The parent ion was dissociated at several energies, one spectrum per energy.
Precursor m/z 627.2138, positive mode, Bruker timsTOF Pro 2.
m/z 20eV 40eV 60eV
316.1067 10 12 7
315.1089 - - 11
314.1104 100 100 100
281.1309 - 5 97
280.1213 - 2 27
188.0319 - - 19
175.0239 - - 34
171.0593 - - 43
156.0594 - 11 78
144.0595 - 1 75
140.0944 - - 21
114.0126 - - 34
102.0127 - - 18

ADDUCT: [2M+H]+
FRAGMENTS: 314.1104 C12H20N5OS2+, 171.0593 C7H11N2OS+, 144.0595 C5H10N3S+, 102.0127 C2H4N3S+
FORMULA: C12H19N5OS2
NAME: 5-{[(5-tert-butyl-1,3,4-oxadiazol-2-yl)methyl]sulfanyl}-N-(propan-2-yl)-1,3,4-thiadiazol-2-amine
SMILES: CC(C)Nc1nnc(SCc2nnc(C(C)(C)C)o2)s1
